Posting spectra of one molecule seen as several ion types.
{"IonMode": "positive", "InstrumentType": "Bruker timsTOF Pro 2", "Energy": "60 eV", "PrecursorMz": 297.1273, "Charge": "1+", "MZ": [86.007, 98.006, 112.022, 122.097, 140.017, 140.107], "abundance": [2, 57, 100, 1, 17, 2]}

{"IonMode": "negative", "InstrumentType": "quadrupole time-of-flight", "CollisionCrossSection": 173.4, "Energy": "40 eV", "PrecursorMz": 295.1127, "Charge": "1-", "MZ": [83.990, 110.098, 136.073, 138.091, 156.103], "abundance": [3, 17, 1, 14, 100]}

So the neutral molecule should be 296.1200 from 297.1273 as [M+H]+; 296.1200 from 295.1127 as [M-H]-.
1. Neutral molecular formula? C14H20N2O3S
2. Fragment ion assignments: from the [M+H]+ precursor, 140.017 C6H6NOS+; 112.022 C5H6NS+; 98.006 C4H4NS+
3. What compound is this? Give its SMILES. O=C(O)CCC1CCCCN1C(=O)CCc1nccs1
